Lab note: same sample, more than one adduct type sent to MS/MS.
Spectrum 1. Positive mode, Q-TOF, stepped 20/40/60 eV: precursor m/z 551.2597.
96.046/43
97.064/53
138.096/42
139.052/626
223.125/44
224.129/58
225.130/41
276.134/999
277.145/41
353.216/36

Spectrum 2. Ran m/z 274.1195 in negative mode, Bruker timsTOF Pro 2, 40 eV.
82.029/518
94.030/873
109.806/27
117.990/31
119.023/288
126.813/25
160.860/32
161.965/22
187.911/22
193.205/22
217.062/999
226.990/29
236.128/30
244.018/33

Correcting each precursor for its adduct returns 275.1262 from 551.2597 as [2M+H]+, 275.1268 from 274.1195 as [M-H]-.
Formula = C14H17N3O3
Fragments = from the [2M+H]+ precursor, 276.134 C14H18N3O3+; 139.052 C6H7N2O2+
Smiles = Cc1noc(C)c1C(C)(C)NC(=O)c1cncc(O)c1
